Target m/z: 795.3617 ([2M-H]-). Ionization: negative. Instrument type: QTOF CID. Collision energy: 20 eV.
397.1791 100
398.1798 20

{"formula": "C22H26N2O5"}
